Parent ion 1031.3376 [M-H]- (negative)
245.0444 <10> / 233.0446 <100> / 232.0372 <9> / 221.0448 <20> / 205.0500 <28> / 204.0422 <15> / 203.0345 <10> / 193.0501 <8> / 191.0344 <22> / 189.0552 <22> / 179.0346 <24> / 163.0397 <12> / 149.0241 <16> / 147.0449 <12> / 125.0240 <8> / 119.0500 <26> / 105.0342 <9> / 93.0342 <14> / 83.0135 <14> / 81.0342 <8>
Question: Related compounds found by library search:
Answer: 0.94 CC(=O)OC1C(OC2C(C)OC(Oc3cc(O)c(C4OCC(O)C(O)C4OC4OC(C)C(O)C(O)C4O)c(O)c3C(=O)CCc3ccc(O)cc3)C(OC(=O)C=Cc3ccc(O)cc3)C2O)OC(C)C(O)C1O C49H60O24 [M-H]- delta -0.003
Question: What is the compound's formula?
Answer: C49H60O24
Question: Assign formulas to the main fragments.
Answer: 205.0500 C11H9O4-, 179.0346 C9H7O4-, 119.0500 C8H7O-
Question: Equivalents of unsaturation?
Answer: 20
Question: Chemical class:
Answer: Organic oxygen compounds > Organooxygen compounds > Carbohydrates and carbohydrate conjugates
Question: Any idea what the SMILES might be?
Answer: O(c1cc(O)c(C2OC(C)C(OC3OC(C)C(OC4OC(C)C(OC(C)=O)C(O)C4O)C(OC(=O)C=Cc4ccc(O)cc4)C3O)C(O)C2O)c(O)c1C(=O)CCc1ccc(O)cc1)C1OC(CO)C(O)C1O
Question: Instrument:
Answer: Orbitrap ID-X
Question: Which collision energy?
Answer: 60% (normalized)
